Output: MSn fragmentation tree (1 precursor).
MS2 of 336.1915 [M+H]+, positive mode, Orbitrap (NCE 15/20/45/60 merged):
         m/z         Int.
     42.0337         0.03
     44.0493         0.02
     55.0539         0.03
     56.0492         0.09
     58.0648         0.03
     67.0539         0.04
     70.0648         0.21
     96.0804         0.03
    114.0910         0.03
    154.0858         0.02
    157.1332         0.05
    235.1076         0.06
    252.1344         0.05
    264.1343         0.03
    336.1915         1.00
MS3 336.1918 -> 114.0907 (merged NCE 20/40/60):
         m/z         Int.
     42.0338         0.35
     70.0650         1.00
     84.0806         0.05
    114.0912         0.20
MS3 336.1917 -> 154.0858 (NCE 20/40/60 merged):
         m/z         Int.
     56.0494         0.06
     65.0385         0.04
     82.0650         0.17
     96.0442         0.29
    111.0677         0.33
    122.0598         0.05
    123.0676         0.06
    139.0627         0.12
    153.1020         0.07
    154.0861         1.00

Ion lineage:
C17H26N3O4+ -(C11H14N2O3)-> C6H12NO+
C17H26N3O4+ -(C9H14N2O2)-> C8H12NO2+
FORMULA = C17H25N3O4
NAME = 1-(3,5-Dimethoxyphenyl)-3-[1-(oxan-4-yl)azetidin-3-yl]urea
SMILES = COc1cc(NC(=O)NC2CN(C3CCOCC3)C2)cc(OC)c1
